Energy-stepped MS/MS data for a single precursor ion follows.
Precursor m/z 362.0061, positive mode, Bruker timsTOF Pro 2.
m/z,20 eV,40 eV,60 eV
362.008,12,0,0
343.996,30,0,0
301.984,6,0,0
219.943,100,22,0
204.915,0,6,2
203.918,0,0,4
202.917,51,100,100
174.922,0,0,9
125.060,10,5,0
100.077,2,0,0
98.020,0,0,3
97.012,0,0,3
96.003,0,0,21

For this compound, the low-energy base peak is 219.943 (C6H7BrNOS+) and the high-energy base peak is 202.917 (C6H4BrOS+).
{"adduct": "[M+H]+", "fragments": "343.996 C13H15BrNO3S+, 219.943 C6H7BrNOS+, 202.917 C6H4BrOS+, 96.003 C5H4S+", "formula": "C13H16BrNO4S", "smiles": "c1(C)csc(C(=O)NC2(CC(=O)O)CCOCC2)c1Br"}
